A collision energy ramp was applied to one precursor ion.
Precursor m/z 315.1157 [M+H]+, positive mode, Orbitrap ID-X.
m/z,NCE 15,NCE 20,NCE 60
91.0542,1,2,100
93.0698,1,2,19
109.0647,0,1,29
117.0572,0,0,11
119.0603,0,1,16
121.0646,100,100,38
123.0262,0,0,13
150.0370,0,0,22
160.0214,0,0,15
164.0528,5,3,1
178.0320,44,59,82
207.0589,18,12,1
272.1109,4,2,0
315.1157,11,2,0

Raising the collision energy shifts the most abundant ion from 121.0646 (C8H9O+) to 91.0542 (C7H7+).
- Note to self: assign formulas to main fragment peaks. 207.0589 C10H11N2OS+, 178.0320 C9H8NOS+, 160.0214 C9H6NS+, 150.0370 C8H8NS+, 121.0646 C8H9O+, 117.0572 C8H7N+, 109.0647 C7H9O+, 93.0698 C7H9+
- What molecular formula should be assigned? C17H18N2O2S
- Chemical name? 4-ETHYL-N-[(2-METHOXYPHENYL)METHYL]-4H-THIENO[3,2-B]PYRROLE-5-CARBOXAMIDE
- Structure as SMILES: COc1ccccc1CNC(=O)c1cc2sccc2n1CC
